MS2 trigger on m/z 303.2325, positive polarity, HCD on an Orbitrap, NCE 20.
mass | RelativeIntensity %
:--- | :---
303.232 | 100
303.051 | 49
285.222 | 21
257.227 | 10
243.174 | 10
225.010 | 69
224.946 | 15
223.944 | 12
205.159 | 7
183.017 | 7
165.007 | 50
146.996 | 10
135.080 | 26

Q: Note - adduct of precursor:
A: [M+H-H2O]+
Q: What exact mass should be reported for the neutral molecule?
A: 320.2351
Q: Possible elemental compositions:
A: C17H33FO4 (-1.6 ppm), C20H32O3 (+2.0 ppm), C15H33ClN4O (+4.7 ppm); 5 CHNOPSFCl formulas within 5 ppm
Q: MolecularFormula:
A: C20H32O3
Q: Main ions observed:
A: 285.222 C20H29O+, 257.227 C19H29+, 243.174 C17H23O+, 205.159 C14H21O+, 135.080 C9H11O+
Q: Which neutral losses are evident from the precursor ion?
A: H2O (water) to 285.222, CH2O2 (formic acid (or H2O + CO)) to 257.227
Q: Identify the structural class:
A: Lipids and lipid-like molecules > Prenol lipids > Diterpenoids
Q: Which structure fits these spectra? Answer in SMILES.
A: CC1=CC(=O)CC2C1(C)CCC(C)C2(C)CCC(C)CC(=O)O
Q: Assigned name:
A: DITERPENE DERIV 329
